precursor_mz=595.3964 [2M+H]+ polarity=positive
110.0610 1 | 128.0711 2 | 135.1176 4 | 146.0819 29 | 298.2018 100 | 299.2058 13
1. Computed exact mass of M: 297.1940
2. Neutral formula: C16H27NO4
3. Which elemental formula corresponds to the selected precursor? C32H55N2O8+
4. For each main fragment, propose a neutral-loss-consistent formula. 298.2018 C16H28NO4+, 146.0819 C6H12NO3+, 135.1176 C10H15+
5. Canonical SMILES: C(CCC(=O)N1CCC(O)(C(=O)O)CC1)C1CCCCC1
6. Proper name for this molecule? 1-(4-cyclohexylbutanoyl)-4-hydroxypiperidine-4-carboxylic acid
7. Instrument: Bruker timsTOF Pro 2
8. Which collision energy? stepped 20/40/60 eV
9. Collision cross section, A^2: 257.1
